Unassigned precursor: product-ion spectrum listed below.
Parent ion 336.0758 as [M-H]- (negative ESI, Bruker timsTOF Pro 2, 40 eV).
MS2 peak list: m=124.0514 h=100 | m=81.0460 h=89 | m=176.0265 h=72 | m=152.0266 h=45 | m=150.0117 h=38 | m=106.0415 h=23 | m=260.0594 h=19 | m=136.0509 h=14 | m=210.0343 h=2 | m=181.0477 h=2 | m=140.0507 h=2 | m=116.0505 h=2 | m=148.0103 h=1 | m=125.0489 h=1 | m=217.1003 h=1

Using [M-H]-, the arithmetic 336.0758 + 1.0073 gives 337.0831 Da for M.
10 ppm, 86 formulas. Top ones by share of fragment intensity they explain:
C15H16ClN3O4 +0.4 ppm, 100%
C14H16N3O5P +0.9 ppm, 100%
C13H12FN5O5 +2.5 ppm, 100%
Tied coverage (C15H16ClN3O4 / C14H16N3O5P). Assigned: C15H16ClN3O4 | +0.4 ppm | RDBE 9
Main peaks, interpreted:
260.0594 C13H11ClN3O-, loss of C2H4O3
176.0265 C10H7ClN-, loss of C5H8N2O4
152.0266 C8H7ClN-, loss of C7H8N2O4
150.0117 C8H5ClN-, loss of C7H10N2O4
136.0509 C6H6N3O-, loss of C9H9ClO3
124.0514 C5H6N3O-, loss of C10H9ClO3
106.0415 C5H4N3-, loss of C10H11ClO4
81.0460 C4H5N2-, loss of C11H10ClNO4
Assign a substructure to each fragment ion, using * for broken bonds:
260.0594 *c1c(C(=O)NCC(*)c2cccc(Cl)c2)n[nH]c1C
152.0266 *NCC(*)c1cccc(Cl)c1
150.0117 *NCC(*)c1cccc(Cl)c1
136.0509 *CNC(=O)c1n[nH]c(C)c1*
Structure: COC(CNC(=O)c1n[nH]c(C)c1C(=O)O)c1cccc(Cl)c1 (C15H16ClN3O4).
